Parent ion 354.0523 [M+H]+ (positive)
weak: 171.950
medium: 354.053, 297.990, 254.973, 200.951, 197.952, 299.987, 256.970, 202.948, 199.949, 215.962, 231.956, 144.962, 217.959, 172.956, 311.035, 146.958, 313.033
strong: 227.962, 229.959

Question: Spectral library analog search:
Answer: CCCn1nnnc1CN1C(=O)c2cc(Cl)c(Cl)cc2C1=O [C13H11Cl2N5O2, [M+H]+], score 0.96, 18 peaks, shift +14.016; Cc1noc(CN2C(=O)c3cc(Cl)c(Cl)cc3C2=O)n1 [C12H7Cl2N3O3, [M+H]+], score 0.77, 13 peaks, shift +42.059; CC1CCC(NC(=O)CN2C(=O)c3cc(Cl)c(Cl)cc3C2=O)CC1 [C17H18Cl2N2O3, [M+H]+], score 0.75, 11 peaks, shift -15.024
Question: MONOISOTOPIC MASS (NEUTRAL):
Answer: 353.0446
Question: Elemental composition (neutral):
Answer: C14H13Cl2N5O2
Question: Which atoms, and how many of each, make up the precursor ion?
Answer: C14H14Cl2N5O2+
Question: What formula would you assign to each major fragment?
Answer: 297.990 C10H6Cl2N5O2+; 227.962 C9H4Cl2NO2+; 215.962 C8H4Cl2NO2+; 200.951 C8H3Cl2O2+; 197.952 C8H2Cl2NO+
Question: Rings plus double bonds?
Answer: 10
Question: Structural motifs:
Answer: imide; benzene ring; aryl chloride
Question: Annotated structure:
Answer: CCCCn1nnnc1CN1C(=O)c2cc(Cl)c(Cl)cc2C1=O
Question: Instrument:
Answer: Bruker timsTOF Pro 2
Question: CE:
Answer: 20/40/60 eV combined
Question: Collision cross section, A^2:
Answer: 178.5
